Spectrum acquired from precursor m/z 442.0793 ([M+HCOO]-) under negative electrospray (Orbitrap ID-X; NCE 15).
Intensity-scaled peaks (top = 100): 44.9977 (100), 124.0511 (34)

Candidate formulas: C14H25ClN3O2PS2 (-0.8 ppm), C12H21FN5O3PS2 (+0.9 ppm), C18H15ClF3N3O2 (+1.5 ppm); 94 CHNOPSFCl formulas within 5 ppm. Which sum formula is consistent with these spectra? C18H15ClF3N3O2. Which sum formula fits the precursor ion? C19H16ClF3N3O4-. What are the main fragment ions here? 124.0511 C5H6N3O-. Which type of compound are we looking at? Benzene and substituted derivatives / Diphenylethers. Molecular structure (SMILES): CC(O)(Cn1cncn1)c1ccc(Oc2ccc(Cl)cc2)cc1C(F)(F)F. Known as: Mefentrifluconazole.
